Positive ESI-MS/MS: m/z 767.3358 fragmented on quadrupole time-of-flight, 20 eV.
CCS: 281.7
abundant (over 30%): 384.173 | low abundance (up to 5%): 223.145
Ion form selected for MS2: [2M+H]+. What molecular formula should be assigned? C21H22FN3O3. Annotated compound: N-[1-(6-fluoro-1H-indole-3-carbonyl)piperidin-4-yl]-2,5-dimethylfuran-3-carboxamide. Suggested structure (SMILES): Cc1cc(C(=O)NC2CCN(C(=O)c3c[nH]c4cc(F)ccc34)CC2)c(C)o1.
